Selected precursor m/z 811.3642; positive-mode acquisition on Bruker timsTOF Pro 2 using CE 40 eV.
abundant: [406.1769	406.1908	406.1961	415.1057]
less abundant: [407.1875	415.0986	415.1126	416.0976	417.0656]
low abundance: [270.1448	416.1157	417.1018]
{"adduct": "[2M+H]+", "formula": "C22H23N5O3", "precursor_ion": "C44H47N10O6+"}
